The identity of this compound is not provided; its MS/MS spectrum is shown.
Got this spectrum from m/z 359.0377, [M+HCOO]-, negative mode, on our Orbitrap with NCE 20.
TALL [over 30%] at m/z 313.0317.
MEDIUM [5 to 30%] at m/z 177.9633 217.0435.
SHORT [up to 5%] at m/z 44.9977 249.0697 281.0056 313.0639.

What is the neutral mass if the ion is [M+HCOO]-? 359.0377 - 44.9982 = 314.0395 Da.
Got 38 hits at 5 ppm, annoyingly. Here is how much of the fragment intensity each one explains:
C12H14N2O4S2 0.0 ppm, 100%
C9H10ClF3N4O3 +0.5 ppm, 99%
C8H10F3N4O4P +1.0 ppm, 99%
C11H12FN4O2PS -2.4 ppm, 100%
Parsimony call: C12H14N2O4S2 (0.0 ppm, RDBE 7) beats C11H12FN4O2PS, which covers the fragments equally but needs more heteroatom kinds.
My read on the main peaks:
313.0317 C12H13N2O4S2-, loss of formic acid from the adduct (CH2O2)
177.9633 C4H4NO3S2-, loss of C9H11NO3
Substructures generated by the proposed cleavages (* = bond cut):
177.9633 *S(=O)(=O)c1csnc1OC
Match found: C12H14N2O4S2 / CCN(c1cccc(O)c1)S(=O)(=O)c1csnc1OC
